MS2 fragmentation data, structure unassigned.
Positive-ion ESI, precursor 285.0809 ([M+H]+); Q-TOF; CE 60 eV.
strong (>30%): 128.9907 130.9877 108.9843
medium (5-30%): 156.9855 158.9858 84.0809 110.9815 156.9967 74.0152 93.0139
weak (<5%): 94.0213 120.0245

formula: C13H14ClFN2O2
name: 2-chloro-4-fluoro-N-(2-oxoazepan-3-yl)benzamide
smiles: C1CCCC(NC(=O)c2ccc(F)cc2Cl)C(=O)N1
